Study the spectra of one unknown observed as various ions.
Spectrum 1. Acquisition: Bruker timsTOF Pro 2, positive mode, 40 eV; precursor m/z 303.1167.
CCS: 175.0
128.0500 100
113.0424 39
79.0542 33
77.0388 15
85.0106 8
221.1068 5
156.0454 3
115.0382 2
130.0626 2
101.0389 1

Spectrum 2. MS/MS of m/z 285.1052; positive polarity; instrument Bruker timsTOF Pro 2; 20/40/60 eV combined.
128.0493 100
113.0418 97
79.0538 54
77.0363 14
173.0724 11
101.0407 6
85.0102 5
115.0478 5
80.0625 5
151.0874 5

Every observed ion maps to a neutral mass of 302.1094 from 303.1167 as [M+H]+; 302.1085 from 285.1052 as [M+H-H2O]+.
Formula: C16H18N2O2S
Fragments: from the [M+H]+ precursor, 128.0500 C9H6N+; 113.0424 C6H9S+; 85.0106 C4H5S+; 79.0542 C6H7+; 77.0388 C6H5+
Smiles: O=C(NCC1(O)CCSCC1)c1ccc2ccccc2n1
